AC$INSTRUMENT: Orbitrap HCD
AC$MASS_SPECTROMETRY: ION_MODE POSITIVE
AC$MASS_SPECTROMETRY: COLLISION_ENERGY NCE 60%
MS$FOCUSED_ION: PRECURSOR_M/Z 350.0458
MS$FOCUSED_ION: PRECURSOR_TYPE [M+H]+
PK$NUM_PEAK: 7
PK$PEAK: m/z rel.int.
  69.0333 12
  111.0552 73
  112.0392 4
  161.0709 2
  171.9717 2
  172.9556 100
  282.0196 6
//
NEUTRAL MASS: 349.0385
FORMULA: C16H13Cl2N3O2
CLASS: Benzene and substituted derivatives / Benzoic acids and derivatives
SMILES: O=C(Nc1ccnc(NC(=O)C2CC2)c1)c1c(Cl)cccc1Cl
